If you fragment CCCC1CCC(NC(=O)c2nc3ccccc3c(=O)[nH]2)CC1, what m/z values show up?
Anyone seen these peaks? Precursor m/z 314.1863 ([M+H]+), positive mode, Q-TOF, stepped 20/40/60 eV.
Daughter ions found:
above 30% of base peak: 314.1865 [C18H24N3O2+] 190.0617 [C9H8N3O2+] 145.0404 [C8H5N2O+]
5-30%: 173.0353 [C9H5N2O2+] 117.0454 [C7H5N2+] 90.0345
below 5%: 147.0536 83.0859 [C6H11+] 69.0704 [C5H9+]
CCS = 184.3
